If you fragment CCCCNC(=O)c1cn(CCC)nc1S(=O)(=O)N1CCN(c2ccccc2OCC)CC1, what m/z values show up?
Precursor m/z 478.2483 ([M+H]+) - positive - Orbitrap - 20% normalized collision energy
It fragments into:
major (30-100%): 478.2473. moderate (5-30%): 206.1412. minor (0-5%): 204.1256 272.1065 341.1970.
